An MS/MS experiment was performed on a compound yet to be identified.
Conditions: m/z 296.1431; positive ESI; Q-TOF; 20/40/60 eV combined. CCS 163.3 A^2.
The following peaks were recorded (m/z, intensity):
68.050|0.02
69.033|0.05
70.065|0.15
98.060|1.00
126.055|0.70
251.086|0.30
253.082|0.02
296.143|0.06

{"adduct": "[M+H]+", "formula": "C14H21N3O2S", "smiles": "C(NC(=O)CN1CCCC1=O)C(c1cccs1)N(C)C"}
